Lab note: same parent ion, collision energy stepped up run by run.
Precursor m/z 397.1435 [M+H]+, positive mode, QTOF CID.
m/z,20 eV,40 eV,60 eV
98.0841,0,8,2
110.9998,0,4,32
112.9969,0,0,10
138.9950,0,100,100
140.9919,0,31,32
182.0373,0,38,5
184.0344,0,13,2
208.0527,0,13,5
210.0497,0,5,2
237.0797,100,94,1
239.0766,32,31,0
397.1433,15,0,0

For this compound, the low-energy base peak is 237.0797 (C12H14ClN2O+) and the high-energy base peak is 138.9950 (C7H4ClO+).
Give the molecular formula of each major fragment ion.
237.0797 C12H14ClN2O+; 208.0527 C11H11ClNO+; 182.0373 C9H9ClNO+; 138.9950 C7H4ClO+; 110.9998 C6H4Cl+
Which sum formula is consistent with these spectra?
C21H21ClN4O2
Structure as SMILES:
Cc1ccccc1-c1nnc(CN2CCN(C(=O)c3cccc(Cl)c3)CC2)o1
